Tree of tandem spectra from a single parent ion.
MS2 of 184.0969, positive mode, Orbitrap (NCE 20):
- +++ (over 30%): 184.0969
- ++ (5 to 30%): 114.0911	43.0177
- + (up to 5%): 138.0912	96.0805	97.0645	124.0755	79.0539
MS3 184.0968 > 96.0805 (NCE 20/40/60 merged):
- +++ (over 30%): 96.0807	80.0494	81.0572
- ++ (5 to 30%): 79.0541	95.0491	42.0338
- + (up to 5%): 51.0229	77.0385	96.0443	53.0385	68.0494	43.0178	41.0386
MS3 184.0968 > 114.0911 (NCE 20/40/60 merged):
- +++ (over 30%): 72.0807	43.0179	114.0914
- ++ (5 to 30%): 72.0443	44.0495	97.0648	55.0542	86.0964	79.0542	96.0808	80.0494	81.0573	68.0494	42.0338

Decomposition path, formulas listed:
C9H14NO3+ -(C3H4O3)-> C6H10N+
Which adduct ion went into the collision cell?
[M+H]+
Which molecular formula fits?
C9H13NO3
Can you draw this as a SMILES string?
CCC(C(=O)O)c1c(C)noc1C
